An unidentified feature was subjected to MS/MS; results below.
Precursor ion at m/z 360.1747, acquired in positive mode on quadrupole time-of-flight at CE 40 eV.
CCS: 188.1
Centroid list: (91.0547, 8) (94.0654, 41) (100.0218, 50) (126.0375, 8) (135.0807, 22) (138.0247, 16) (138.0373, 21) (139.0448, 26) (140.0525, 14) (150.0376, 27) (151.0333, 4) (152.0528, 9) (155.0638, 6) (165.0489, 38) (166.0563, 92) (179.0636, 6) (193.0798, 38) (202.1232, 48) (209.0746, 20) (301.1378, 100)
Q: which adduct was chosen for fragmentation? [M+H]+
Which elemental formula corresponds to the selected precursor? C19H26N3O2S+
Composition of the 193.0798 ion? C10H13N2S+
Determine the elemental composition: C19H25N3O2S
Rings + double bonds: 9
Substructures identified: amide; tertiary amine; benzene ring; pyrrolidine; thiazole
Resolved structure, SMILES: CC(=O)NC1(c2nc(C)cs2)CCN(CCOc2cccc(C)c2)C1
